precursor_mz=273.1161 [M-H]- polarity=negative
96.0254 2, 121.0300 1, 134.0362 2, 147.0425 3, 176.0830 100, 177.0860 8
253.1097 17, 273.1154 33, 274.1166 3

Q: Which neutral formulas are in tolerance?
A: C14H15FN4O (+1.4 ppm), C12H20FN2O2P (-4.6 ppm), C13H20ClFN2O (-5.3 ppm); 21 CHNOPSFCl formulas within 10 ppm
Q: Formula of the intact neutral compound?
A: C14H15FN4O
Q: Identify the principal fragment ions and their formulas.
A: 253.1097 C14H13N4O-; 176.0830 C9H10N3O-
Q: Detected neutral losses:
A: FH (hydrogen fluoride) to 253.1097
Q: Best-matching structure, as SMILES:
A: C1CCC(c2cc(NC(=O)c3ncccc3F)n[nH]2)C1
Q: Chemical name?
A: N-(5-cyclopentyl-1H-pyrazol-3-yl)-3-fluoropyridine-2-carboxamide
Q: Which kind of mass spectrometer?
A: Bruker timsTOF Pro 2
Q: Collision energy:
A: stepped 20/40/60 eV
Q: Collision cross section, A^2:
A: 170.5
